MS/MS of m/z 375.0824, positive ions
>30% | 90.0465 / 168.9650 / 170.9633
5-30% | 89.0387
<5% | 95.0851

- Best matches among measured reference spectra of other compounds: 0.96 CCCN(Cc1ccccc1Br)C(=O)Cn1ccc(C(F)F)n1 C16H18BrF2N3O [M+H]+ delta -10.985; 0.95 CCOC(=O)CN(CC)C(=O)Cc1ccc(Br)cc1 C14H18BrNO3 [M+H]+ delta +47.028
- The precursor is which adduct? [M+H]+
- Anyone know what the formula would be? C17H19BrN4O
- Formula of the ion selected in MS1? C17H20BrN4O+
- Assign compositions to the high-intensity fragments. 168.9650 C7H6Br+; 90.0465 C7H6+; 89.0387 C7H5+
- What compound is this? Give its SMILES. O=C(Nc1ncn(Cc2cccc(Br)c2)n1)C1CC12CCCC2
- MS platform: Bruker timsTOF Pro 2
- CE: 60 eV
- CCS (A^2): 190.4
